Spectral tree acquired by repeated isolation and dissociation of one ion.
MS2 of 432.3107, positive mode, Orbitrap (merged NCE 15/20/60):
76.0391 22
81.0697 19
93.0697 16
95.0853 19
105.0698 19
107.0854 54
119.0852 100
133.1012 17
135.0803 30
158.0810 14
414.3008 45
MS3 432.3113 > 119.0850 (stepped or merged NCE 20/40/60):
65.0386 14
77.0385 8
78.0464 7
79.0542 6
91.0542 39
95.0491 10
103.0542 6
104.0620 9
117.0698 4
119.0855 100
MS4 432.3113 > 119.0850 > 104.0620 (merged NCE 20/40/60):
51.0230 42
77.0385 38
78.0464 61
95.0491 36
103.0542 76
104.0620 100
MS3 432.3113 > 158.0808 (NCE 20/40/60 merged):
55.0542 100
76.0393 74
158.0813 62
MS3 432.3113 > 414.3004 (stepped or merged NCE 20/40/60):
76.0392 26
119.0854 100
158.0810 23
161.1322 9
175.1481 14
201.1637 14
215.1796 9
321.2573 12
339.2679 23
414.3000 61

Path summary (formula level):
C26H42NO4+ -(C17H31NO4)-> C9H11+ -(CH3)-> C8H8+
C26H42NO4+ -(C19H30O)-> C7H12NO3+
C26H42NO4+ -(H2O)-> C26H40NO3+
1. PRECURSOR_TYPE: [M+H-H2O]+
2. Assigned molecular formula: C26H43NO5
3. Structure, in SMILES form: CC(CCC(=O)NCC(=O)O)C1CCC2C3C(O)CC4CC(O)CCC4(C)C3CCC12C
